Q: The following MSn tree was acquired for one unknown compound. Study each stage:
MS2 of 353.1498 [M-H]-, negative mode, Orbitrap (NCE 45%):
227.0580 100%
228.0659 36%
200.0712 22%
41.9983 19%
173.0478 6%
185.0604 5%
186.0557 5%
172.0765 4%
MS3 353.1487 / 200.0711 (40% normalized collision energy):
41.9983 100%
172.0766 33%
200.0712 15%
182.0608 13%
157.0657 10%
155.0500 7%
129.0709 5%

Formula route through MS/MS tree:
C20H21N2O4-, minus C8H11NO2 gives C12H10NO2-
What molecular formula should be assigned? C20H22N2O4. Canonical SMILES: O=C(N)c1cccc(-c2cc(OC(=O)NC3CCCCC3)ccc2O)c1.
